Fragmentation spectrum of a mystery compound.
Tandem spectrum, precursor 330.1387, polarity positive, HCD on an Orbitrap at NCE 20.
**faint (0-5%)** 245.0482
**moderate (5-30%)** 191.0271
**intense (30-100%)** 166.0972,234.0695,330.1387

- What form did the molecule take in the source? [M+H]+
- What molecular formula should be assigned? C16H19N5OS
- List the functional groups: amide; pyrazole; thiazole
- Suggested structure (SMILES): Cc1cc(C)n(CCNC(=O)c2nc(-n3cccc3)sc2C)n1
